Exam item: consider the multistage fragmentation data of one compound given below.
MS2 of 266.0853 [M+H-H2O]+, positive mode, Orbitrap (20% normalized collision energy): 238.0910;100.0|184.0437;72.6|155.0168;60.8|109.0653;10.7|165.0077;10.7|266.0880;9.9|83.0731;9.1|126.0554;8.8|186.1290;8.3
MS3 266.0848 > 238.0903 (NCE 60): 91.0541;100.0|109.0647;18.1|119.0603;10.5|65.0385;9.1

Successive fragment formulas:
C13H16NO3S+ -(CO)-> C12H16NO2S+
Predicted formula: C13H17NO4S
Can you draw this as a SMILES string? Cc1ccc(S(=O)(=O)N2CCCC(C(=O)O)C2)cc1
